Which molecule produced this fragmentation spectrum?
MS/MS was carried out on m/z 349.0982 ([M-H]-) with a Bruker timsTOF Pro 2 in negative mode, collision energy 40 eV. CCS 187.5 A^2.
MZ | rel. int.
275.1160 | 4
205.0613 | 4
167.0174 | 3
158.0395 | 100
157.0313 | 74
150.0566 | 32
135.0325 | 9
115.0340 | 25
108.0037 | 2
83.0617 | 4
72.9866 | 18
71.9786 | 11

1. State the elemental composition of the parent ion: C15H17N4O4S-
2. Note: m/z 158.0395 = C5H8N3OS-
3. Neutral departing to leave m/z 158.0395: C10H9NO3
4. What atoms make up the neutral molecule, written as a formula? C15H18N4O4S
5. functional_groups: ester; amide; phenol; methoxy; thioether; benzene ring
6. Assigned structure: CCCn1c(O)nnc1SCC(=O)Nc1ccc(C(=O)OC)cc1
